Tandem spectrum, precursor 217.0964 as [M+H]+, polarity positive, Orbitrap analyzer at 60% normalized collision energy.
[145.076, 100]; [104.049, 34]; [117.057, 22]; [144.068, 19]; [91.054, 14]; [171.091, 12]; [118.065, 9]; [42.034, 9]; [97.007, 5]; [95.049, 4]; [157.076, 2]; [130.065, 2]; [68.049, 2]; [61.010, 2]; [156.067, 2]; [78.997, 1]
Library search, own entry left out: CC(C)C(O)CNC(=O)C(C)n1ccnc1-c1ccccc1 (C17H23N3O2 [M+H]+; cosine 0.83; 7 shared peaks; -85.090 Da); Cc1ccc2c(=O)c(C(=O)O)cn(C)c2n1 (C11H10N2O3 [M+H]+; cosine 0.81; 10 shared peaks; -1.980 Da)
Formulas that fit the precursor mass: C7H13ClN6 (+0.5 ppm), C9H16ClF3 (-0.6 ppm), C7H12F4N2O (+2.5 ppm), C12H12N2O2 (-3.5 ppm)
Which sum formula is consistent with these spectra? C12H12N2O2
Predicted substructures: carboxylic acid, benzene ring, imidazole
What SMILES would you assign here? CC(C(=O)O)n1ccnc1-c1ccccc1
